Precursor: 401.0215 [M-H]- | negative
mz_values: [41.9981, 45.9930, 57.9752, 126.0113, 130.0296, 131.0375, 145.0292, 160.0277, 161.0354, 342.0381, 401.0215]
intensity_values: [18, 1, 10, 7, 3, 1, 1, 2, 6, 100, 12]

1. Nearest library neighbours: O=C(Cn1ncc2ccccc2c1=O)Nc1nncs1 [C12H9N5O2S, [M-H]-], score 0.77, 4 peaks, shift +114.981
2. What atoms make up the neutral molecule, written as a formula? C16H11ClN6O3S
3. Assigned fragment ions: 57.9752 CNS-; 41.9981 CNO-
4. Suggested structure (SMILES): NC(=S)n1[nH]c(-c2ccc([N+](=O)[O-])cc2)c(N=Nc2cccc(Cl)c2)c1=O
5. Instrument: Orbitrap ID-X
6. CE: stepped or merged NCE 15/20/60
